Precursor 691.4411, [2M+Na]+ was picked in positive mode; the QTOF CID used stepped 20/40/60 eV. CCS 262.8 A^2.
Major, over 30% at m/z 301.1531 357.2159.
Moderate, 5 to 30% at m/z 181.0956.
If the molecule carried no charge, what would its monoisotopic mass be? 334.2256. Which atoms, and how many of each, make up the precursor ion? C38H60N4NaO6+. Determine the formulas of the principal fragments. 357.2159 C19H30N2NaO3+; 301.1531 C15H22N2NaO3+; 181.0956 C7H14N2NaO2+. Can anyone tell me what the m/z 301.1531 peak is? C15H22N2NaO3+. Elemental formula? C19H30N2O3. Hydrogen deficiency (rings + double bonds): 6. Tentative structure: Cc1ccc(CNC(=O)N(C)CC2CCOC2)c(OC(C)(C)C)c1.
